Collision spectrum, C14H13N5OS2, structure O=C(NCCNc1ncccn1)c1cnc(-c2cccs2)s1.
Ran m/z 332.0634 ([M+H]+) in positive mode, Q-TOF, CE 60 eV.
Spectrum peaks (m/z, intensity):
193.974	4	C8H4NOS2+
165.979	100	C7H4NS2+
138.967	9
122.072	4	C6H8N3+
122.006	24
108.998	3
96.056	2	C4H6N3+
Ion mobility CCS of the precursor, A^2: 178.3
